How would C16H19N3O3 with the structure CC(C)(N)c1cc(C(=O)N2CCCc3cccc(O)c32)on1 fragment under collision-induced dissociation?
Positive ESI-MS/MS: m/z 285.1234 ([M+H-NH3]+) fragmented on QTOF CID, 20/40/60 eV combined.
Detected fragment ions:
strong (>30%): 68.0135 [C3H2NO+] 108.0452 [C6H6NO+] 148.0767 [C9H10NO+] 149.0841 [C9H11NO+] 285.1239 [C16H17N2O3+]
medium (5-30%): 131.0500 [C9H7O+] 132.0820 [C9H10N+] 176.0716 [C10H10NO2+]
CCS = 163.3
